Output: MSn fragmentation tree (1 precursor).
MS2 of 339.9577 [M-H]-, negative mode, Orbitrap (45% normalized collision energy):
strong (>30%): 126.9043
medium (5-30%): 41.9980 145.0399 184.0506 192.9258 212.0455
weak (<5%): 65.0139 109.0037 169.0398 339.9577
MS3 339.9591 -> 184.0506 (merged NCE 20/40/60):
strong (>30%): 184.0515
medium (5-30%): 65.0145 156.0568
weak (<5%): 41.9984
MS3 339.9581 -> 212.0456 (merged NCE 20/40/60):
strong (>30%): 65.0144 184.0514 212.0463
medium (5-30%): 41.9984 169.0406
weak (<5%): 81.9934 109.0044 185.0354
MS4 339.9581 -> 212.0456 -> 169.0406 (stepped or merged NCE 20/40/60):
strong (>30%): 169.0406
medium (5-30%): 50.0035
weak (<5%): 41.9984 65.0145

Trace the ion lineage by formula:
C11H7IN3O2- -(CHIO)-> C10H6N3O-
C11H7IN3O2- -(HI)-> C11H6N3O2- -(CHNO)-> C10H5N2O-
{"formula": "C11H8IN3O2", "smiles": "O=C(Nc1[nH]c(=O)ncc1I)c1ccccc1"}
